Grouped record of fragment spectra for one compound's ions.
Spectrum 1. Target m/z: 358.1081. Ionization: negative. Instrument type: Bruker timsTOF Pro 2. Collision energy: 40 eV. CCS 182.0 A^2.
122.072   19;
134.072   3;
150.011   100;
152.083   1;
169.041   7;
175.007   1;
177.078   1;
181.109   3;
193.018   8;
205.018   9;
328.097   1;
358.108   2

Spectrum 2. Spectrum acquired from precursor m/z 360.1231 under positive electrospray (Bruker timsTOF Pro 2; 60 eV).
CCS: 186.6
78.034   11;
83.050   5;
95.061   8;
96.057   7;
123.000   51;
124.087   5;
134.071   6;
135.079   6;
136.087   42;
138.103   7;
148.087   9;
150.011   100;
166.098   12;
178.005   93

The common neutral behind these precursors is 359.1154 from 358.1081 as [M-H]-, 359.1158 from 360.1231 as [M+H]+.
Q: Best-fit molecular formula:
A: C17H18ClN5O2
Q: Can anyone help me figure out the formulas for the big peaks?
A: from the [M+H]+ precursor, 178.005 C9H5ClNO+; 166.098 C8H12N3O+; 150.011 C8H5ClN+; 136.087 C7H10N3+; 78.034 C5H4N+
Q: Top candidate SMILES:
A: Cc1nnc(C2OCCC2CNC(=O)c2[nH]c3ccccc3c2Cl)[nH]1
